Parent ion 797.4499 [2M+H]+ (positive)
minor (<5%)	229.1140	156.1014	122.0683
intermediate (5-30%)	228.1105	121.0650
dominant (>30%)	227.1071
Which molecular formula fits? C23H30N2O4. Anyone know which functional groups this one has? alcohol; methoxy; urea; benzene ring; pyrrolidine. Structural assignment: COc1ccc(C(NC(=O)N2CC(C)C(C)(CO)C2)c2ccccc2OC)cc1. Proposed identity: 3-(hydroxymethyl)-N-[(2-methoxyphenyl)(4-methoxyphenyl)methyl]-3,4-dimethylpyrrolidine-1-carboxamide. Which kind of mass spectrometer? Bruker timsTOF Pro 2. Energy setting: 60 eV. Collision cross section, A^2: 288.8.
